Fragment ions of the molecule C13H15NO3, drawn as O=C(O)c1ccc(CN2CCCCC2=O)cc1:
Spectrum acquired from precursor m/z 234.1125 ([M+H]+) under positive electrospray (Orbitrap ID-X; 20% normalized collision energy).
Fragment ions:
Dominant [>30%]: m/z 234.1124 [C13H16NO3+]; 135.0439 [C8H7O2+]
Intermediate [5-30%]: m/z 112.0755 [C6H10NO+]
Minor [<5%]: m/z 216.1019 [C13H14NO2+]; 84.0806 [C5H10N+]
